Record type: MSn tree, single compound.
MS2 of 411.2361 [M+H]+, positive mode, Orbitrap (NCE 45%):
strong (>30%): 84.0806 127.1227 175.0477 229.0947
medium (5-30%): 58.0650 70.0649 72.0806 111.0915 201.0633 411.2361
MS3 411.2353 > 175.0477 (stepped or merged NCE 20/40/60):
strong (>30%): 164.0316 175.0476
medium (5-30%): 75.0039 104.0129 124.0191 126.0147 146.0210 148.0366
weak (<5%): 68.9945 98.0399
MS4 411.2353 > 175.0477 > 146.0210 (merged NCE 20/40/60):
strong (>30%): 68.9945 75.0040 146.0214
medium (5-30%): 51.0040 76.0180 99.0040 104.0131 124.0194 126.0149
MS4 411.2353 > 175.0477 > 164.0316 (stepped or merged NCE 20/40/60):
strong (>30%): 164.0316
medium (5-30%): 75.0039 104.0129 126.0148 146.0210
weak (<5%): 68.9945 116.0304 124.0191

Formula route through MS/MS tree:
C21H30F3N4O+ -(C14H24N2O)-> C7H6F3N2+ -(CH3N)-> C6H3F3N+
Candidate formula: C21H29F3N4O
Best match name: 1-ethyl-4-[4-({1-[4-(trifluoromethyl)pyridin-2-yl]piperidin-4-yl}oxy)but-2-yn-1-yl]piperazine
What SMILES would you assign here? CCN1CCN(CC#CCOC2CCN(c3cc(C(F)(F)F)ccn3)CC2)CC1
